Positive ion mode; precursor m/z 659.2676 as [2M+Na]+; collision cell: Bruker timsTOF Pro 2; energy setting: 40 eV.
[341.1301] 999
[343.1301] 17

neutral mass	318.1402
formula	C17H22N2O2S
precursor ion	C34H44N4NaO4S2+
